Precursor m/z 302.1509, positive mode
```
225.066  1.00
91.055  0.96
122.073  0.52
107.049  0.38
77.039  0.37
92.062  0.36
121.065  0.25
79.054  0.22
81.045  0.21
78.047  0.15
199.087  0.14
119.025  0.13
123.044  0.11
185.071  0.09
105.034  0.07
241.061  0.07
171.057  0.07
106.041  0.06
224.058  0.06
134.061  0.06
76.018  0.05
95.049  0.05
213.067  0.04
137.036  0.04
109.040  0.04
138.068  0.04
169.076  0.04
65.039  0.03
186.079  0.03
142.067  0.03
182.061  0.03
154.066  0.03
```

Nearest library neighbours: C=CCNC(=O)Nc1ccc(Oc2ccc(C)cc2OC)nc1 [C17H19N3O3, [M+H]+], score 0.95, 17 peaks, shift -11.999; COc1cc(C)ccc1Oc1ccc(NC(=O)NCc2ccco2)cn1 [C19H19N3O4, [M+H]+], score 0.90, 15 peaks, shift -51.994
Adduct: [M+H]+
Neutral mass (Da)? 301.1426
Possible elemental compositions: C16H19N3O3 (+3.3 ppm), C10H21F2N3O5 (-4.3 ppm), C16H19F4N (-5.8 ppm); 30 CHNOPSFCl formulas within 10 ppm
What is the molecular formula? C16H19N3O3
Major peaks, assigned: 225.066 C13H9N2O2+, 122.073 C6H8N3+, 121.065 C8H9O+, 107.049 C7H7O+, 92.062 C7H8+, 91.055 C7H7+, 79.054 C6H7+, 77.039 C6H5+
Propose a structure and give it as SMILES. CCNC(=O)Nc1ccc(Oc2ccc(C)cc2OC)nc1
Known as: 3-ethyl-1-[6-(2-methoxy-4-methylphenoxy)pyridin-3-yl]urea
Instrument: Bruker timsTOF Pro 2
Energy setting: 60 eV
CCS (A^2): 176.8
